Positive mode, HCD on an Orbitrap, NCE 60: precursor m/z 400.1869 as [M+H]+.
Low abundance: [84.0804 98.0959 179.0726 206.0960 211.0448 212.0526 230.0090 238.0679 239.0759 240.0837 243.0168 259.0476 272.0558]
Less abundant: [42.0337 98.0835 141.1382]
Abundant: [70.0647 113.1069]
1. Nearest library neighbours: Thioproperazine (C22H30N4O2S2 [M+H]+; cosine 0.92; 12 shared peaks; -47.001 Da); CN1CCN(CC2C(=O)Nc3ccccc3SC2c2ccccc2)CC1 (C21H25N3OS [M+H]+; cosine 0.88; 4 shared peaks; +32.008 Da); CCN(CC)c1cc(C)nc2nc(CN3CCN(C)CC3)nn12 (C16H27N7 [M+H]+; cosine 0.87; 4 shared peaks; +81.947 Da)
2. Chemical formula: C22H29N3S2
3. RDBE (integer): 10
4. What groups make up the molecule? tertiary amine; aniline nitrogen; thioether; benzene ring; piperazine
5. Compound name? thiethylperazine
6. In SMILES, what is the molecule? CCSc1ccc2c(c1)N(CCCN1CCN(C)CC1)c1ccccc1S2
